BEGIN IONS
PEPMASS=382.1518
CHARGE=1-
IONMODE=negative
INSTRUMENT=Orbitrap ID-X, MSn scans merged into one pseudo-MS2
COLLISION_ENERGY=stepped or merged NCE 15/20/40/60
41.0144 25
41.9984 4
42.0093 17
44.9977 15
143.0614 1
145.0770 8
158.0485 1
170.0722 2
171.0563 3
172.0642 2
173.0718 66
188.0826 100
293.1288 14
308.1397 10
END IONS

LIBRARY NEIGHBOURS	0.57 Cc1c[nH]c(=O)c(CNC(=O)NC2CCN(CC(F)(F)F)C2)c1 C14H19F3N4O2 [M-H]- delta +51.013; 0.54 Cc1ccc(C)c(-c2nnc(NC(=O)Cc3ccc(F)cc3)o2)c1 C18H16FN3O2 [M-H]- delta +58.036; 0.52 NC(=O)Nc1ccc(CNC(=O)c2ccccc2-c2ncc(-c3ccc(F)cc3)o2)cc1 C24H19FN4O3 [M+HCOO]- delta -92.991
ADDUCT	[M+HCOO]-
NEUTRAL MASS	337.1539
CANDIDATE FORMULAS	C18H19N5O2 (-0.8 ppm), C15H28FNO2S2 (-2.8 ppm), C13H22F3N5S (-3.6 ppm), C15H25F2NO3S (+3.8 ppm); 18 CHNOPSFCl formulas within 5 ppm
FORMULA	C18H19N5O2
FRAGMENTS	41.9984 CNO-
SMILES	Cc1ccc(C(=O)NCCc2ccc(O)cc2)c(-n2cnnn2)c1C
NAME	EiM08-39695
